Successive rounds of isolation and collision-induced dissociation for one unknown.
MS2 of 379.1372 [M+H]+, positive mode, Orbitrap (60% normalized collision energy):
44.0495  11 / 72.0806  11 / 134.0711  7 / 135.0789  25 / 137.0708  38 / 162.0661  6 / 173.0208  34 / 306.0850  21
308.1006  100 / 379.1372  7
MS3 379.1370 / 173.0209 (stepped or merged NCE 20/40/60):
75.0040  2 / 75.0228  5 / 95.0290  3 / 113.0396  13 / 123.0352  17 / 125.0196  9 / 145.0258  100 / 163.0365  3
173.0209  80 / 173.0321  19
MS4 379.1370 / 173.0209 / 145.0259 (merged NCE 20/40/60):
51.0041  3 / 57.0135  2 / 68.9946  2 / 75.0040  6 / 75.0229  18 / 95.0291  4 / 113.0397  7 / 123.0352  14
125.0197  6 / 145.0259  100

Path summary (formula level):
C18H18F3N4O2+, minus C10H14N4O gives C8H4F3O+, minus CO gives C7H4F3+
Suggest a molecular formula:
C18H17F3N4O2
What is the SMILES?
n1cc(NC(=O)c2ccc(C(F)(F)F)cc2)ccc1N1CCN(CC)C1=O
